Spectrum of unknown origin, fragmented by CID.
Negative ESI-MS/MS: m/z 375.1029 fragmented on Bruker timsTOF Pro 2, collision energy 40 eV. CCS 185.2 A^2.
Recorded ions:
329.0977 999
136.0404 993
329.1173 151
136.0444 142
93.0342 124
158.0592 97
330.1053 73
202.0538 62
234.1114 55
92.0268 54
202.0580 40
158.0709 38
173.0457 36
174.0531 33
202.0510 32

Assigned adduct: [M+HCOO]-. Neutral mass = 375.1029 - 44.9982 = 330.1047 Da.
The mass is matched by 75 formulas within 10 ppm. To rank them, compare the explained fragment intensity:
C10H18N8OS2 +0.6 ppm, 100%
C14H19FN2O4S -0.8 ppm, 100%
C15H20F2N2S2 +3.3 ppm, 100%
C17H18N2O3S +2.7 ppm, 98%
Both C17H18N2O3S and C10H18N8OS2 annotate the same product ions, yet the formula is C17H18N2O3S (+2.7 ppm, RDBE 10).
How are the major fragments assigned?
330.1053 C17H18N2O3S-, loss of CHO2
329.0977 C17H17N2O3S-, loss of formic acid from the adduct (CH2O2)
136.0404 C7H6NO2-, loss of C11H13NO3S
93.0342 C6H5O-, loss of C12H14N2O4S
92.0268 C6H4O-, loss of C12H15N2O4S
Hence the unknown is CN1C(=O)CCC(NC(=O)c2cccc(O)c2)C1c1cccs1, corresponding to C17H18N2O3S.
